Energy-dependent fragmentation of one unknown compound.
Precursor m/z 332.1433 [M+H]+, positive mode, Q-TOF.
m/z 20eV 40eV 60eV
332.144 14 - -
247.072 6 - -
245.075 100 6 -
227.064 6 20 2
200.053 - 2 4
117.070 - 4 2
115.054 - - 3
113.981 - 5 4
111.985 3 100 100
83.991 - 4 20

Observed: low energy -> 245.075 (C13H13N2OS+) base peak; high energy -> 111.985 (C4H2NOS+) base peak.
- Formula: C17H21N3O2S
- What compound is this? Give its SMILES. Cc1cccc(C(CNC(=O)c2cscn2)N2CCOCC2)c1
